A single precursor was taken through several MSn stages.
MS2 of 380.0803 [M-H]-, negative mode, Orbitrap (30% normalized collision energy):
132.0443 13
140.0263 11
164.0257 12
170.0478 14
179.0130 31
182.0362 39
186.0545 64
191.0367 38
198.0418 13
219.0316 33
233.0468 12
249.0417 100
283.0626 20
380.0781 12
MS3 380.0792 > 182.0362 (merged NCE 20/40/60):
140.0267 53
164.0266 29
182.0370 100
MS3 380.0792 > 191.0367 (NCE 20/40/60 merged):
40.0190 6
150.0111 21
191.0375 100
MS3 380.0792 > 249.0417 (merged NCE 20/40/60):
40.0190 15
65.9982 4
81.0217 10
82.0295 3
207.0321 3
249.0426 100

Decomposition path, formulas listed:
C20H15ClN3O3- -(C10H11ClO2)-> C10H4N3O-
C20H15ClN3O3- -(C10H7NO3)-> C10H8ClN2-
C20H15ClN3O3- -(C8H5NO)-> C12H10ClN2O2-
Question: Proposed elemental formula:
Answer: C20H16ClN3O3
Question: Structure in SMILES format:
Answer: CC(=O)C1=NN(c2cccc(Cl)c2C)C2C(=O)N(c3ccccc3)C(=O)C12
